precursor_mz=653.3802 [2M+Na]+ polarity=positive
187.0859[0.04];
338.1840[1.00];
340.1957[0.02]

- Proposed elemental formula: C18H25N3O2
- SMILES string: O=C(NC1CC12CCCCC2)N1CCC(Oc2ccccn2)C1
- Which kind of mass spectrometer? Bruker timsTOF Pro 2
- Collision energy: 40 eV
- Collision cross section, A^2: 257.4
